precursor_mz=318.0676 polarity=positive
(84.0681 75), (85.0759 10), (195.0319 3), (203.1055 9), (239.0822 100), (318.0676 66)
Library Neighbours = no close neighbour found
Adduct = [M+H]+
Formula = C12H16ClN3O3S
Fragments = 239.0822 C11H14ClN3O+, 85.0759 C4H9N2+, 84.0681 C4H8N2+
Class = Benzenoids > Benzene and substituted derivatives > Sulfanilides
Groups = aniline nitrogen; sulfonamide; benzene ring; aryl chloride
Name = Dabuzalgron
Smiles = C1CNC(COc2ccc(Cl)c(NS(C)(=O)=O)c2C)=N1
Instrument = Orbitrap ID-X
Collision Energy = NCE 20%
